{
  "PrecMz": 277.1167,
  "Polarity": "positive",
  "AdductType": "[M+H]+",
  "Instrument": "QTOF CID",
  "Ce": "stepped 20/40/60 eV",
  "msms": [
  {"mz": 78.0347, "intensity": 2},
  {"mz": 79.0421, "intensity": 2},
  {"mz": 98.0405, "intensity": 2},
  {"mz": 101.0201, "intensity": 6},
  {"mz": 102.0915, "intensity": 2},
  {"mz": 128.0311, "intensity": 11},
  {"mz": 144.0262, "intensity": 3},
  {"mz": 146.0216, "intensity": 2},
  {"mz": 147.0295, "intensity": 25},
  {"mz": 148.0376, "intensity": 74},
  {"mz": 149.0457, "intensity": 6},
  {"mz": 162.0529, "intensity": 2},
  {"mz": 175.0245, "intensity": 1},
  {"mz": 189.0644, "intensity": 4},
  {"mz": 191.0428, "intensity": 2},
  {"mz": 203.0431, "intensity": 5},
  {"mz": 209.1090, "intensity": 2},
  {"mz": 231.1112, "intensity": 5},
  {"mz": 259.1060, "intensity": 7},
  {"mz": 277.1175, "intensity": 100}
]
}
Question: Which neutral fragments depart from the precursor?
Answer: H2O (water) to 259.1060
Question: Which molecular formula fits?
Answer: C12H15F3N2O2
Question: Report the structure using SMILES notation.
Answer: C(O)(CNC(=O)c1ccncc1C(F)(F)F)C(C)C
Question: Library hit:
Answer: N-(2-hydroxy-3-methylbutyl)-3-(trifluoromethyl)pyridine-4-carboxamide
